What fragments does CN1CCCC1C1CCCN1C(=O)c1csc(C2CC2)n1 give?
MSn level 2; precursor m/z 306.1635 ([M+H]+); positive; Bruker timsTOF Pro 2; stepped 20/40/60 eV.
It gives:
{"peakList": [[77.0387,2],[79.0542,7],[84.0808,6],[91.0543,2],[95.0855,5],[97.0107,4],[110.0966,3],[124.0221,5],[124.1124,2],[138.1281,5],[152.0171,34],[169.0437,3],[181.0436,5],[181.1340,2],[263.1218,6],[306.1639,100]]}
CCS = 173.2
